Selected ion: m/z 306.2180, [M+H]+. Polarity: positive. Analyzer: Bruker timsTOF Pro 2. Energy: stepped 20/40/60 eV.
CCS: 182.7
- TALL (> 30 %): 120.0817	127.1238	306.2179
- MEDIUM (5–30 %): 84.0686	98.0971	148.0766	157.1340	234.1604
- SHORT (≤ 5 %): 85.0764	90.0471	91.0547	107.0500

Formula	C17H27N3O2
Smiles	CCC(CO)N1CCN(Cc2ccc(C(=O)NC)cc2)CC1
